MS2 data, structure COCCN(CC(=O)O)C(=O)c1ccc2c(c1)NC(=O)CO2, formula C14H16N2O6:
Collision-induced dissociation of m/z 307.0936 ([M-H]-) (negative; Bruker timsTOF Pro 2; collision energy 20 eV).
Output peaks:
162.0449 2
203.0827 16
206.0457 4
221.0936 6
231.0773 100
261.0882 10
263.1047 2
307.0933 20
